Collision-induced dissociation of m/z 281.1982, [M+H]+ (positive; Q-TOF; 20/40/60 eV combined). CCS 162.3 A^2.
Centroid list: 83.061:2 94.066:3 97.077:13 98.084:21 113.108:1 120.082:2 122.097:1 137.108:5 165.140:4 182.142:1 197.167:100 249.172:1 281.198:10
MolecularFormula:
C14H24N4O2
The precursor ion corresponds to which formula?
C14H25N4O2+
Major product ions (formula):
197.167 C11H21N2O+; 165.140 C10H17N2+; 137.108 C8H13N2+; 98.084 C5H10N2+; 97.077 C5H9N2+
Q: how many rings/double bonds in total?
5
Does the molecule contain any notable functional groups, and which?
methoxy, tertiary amine, piperazine
Structure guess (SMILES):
COC1(CN2CCN(C)C(c3nc(C)no3)C2)CCC1
